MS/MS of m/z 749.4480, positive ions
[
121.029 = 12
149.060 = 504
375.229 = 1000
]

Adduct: [2M+H]+
Formula: C21H30N2O4
Precursor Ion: C42H61N4O8+
Fragments: 375.229 C21H31N2O4+, 149.060 C9H9O2+
Groups: amide; benzene ring; piperidine
Smiles: CCOc1ccc(C(=O)N2CCC(NC(=O)CCC3CCOC3)CC2)cc1
Instrument: Bruker timsTOF Pro 2
Collision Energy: 40 eV
Ccs: 282.2
